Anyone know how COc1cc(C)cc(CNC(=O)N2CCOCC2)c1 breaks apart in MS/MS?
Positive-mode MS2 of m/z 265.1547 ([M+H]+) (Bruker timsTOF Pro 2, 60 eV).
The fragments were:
{77.040, 47} C6H5+ / {79.055, 27} C6H7+ / {88.077, 9} C4H10NO+ / {91.055, 100} C7H7+ / {103.055, 25} C8H7+ / {105.071, 21} C8H9+ / {119.049, 5} C8H7O+ / {120.058, 7} C8H8O+ / {121.065, 3} C8H9O+ / {135.082, 35} C9H11O+
